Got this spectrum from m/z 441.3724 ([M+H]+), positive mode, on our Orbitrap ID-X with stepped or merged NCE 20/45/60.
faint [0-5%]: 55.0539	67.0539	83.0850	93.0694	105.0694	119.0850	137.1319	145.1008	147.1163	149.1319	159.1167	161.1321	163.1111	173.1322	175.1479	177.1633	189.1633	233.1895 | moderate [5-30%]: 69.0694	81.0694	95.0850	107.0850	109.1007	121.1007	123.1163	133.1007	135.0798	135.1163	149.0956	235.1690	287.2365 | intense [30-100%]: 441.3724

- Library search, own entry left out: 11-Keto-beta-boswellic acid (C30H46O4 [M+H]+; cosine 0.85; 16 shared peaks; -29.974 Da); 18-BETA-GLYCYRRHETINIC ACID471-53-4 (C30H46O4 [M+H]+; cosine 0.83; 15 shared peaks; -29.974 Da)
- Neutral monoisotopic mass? 440.3654
- Candidate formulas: C30H48O2 (-0.7 ppm), C23H48N6S (-2.3 ppm), C27H49FO3 (-3.3 ppm), C28H47F3 (+4.9 ppm); 8 CHNOPSFCl formulas within 5 ppm
- Write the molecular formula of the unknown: C30H48O2
- Label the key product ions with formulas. 149.0956 C10H13O+; 135.1163 C10H15+; 121.1007 C9H13+; 109.1007 C8H13+; 107.0850 C8H11+; 95.0850 C7H11+; 81.0694 C6H9+; 69.0694 C5H9+
- Anything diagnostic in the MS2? 69.0694 = prenyl cation
- Natural-product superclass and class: Terpenoids; Triterpenoids
- In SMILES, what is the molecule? CC1CCC2(C)CCC3(C)C(=CC(=O)C4C5(C)CCC(O)C(C)(C)C5CCC43C)C2C1C
- Name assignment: neoilexonol
